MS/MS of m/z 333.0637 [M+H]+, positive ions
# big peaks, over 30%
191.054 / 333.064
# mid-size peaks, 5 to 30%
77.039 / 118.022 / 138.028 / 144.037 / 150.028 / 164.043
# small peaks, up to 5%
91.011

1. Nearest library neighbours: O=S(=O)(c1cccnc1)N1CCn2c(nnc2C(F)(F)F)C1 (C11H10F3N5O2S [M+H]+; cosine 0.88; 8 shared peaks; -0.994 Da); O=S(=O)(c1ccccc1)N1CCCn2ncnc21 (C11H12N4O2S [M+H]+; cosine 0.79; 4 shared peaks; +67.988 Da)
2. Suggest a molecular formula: C12H11F3N4O2S
3. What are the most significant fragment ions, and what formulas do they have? 191.054 C6H6F3N4+, 138.028 C3H3F3N3+, 118.022 C3H2F2N3+
4. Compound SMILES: O=S(=O)(c1ccccc1)N1CCn2c(nnc2C(F)(F)F)C1
5. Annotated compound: 7-(benzenesulfonyl)-3-(trifluoromethyl)-5H,6H,7H,8H-[1,2,4]triazolo[4,3-a]pyrazine
6. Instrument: Bruker timsTOF Pro 2
7. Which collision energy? 20/40/60 eV combined
8. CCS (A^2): 165.9
